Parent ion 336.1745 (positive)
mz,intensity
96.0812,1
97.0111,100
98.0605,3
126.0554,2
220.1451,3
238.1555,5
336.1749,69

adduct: [M+H]+
formula: C17H25N3O2S
groups: amide; lactam; tertiary amine; piperidine; thiophene
smiles: O=C(CN1CCCC1=O)NCC1CCN(Cc2cccs2)CC1
instrument: Bruker timsTOF Pro 2
collision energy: 20/40/60 eV combined
ccs: 174.1
